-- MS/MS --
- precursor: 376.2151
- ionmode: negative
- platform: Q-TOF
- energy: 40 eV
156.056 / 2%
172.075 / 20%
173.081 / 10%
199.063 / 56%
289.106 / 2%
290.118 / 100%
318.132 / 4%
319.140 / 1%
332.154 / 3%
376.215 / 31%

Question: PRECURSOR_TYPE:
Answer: [M-H]-
Question: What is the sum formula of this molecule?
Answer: C22H27N5O
Question: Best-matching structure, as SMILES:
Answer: CCN(Cc1ccc(C(=O)Nc2cccc(-c3n[nH]c(C)n3)c2)cc1)C(C)C
